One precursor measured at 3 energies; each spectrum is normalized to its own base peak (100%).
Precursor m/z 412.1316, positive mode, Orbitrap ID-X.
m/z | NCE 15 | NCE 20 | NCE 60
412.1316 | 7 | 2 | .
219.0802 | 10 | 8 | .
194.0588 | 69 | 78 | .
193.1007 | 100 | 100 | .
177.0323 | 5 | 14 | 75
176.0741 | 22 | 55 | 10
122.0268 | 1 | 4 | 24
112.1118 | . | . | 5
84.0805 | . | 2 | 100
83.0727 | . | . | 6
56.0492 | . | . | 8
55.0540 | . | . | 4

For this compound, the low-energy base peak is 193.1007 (C7H17N2O2S+) and the high-energy base peak is 84.0805 (C5H10N+).
{"adduct": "[M+H]+", "fragments": "194.0588 C8H8F4N+; 193.1007 C7H17N2O2S+; 177.0323 C8H5F4+; 176.0741 C7H14NO2S+; 122.0268 C3H8NO2S+; 84.0805 C5H10N+", "formula": "C16H21F4N3O3S", "smiles": "CCS(=O)(=O)N1CCC(NC(=O)NCc2ccc(F)cc2C(F)(F)F)CC1"}
